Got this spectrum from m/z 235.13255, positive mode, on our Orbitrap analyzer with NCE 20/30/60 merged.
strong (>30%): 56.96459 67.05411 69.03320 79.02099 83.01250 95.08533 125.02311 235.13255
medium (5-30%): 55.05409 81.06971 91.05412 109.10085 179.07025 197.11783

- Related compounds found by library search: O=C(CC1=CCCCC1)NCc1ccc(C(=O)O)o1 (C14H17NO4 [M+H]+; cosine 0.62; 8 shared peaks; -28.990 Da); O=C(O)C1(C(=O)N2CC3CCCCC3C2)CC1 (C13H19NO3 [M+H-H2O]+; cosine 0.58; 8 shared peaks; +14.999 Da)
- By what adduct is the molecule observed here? [M+H-2H2O]+
- So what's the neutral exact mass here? 270.1467
- Formula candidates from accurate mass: C14H22O5 (-1.2 ppm), C10H18F4N4 (-1.3 ppm), C8H23N4O4P (+2.6 ppm); 10 CHNOPSFCl formulas within 5 ppm
- Write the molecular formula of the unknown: C14H22O5
- Proposed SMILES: Cc1c(O)cc(CC(O)C(C)C(O)C(C)C)oc1=O
